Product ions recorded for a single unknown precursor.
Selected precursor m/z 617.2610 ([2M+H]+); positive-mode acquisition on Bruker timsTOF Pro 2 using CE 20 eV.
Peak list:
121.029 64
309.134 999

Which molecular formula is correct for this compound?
C17H16N4O2
Canonical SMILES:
N#Cc1ccc(N2CCN(C(=O)c3ccc(O)cc3)CC2)cn1
Identify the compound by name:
5-[4-(4-hydroxybenzoyl)piperazin-1-yl]pyridine-2-carbonitrile
